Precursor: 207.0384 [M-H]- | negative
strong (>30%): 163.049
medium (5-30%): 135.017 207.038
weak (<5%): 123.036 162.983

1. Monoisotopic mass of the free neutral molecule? 208.0460
2. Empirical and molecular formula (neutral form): C7H7F3N2O2
3. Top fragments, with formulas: 163.049 C6H6F3N2-; 135.017 C4H2F3N2-
4. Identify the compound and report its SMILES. CCn1ncc(C(=O)O)c1C(F)(F)F
5. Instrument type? Orbitrap ID-X
6. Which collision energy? NCE 20%
